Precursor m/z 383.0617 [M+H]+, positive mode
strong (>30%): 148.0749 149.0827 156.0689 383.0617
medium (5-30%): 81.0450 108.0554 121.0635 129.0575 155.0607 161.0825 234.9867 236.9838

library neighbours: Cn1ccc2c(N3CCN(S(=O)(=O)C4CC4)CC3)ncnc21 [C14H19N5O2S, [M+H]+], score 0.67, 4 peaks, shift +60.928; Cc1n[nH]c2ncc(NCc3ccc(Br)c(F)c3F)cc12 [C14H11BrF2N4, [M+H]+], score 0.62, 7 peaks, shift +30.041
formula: C17H15BrN6
smiles: c1(-c2n[nH]cc2CNc2cnc3[nH]nc(C)c3c2)ccc(Br)cc1
instrument: Bruker timsTOF Pro 2
collision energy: 20/40/60 eV combined
ccs: 175.8
